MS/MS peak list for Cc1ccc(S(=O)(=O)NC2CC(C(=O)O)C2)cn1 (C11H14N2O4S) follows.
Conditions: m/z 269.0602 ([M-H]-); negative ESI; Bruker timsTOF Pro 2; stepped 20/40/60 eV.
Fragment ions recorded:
BEGIN PEAKS
156.013 (100);
92.051 (68);
171.024 (44);
225.070 (19);
107.061 (6);
109.049 (2)
END PEAKS
CCS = 165.2
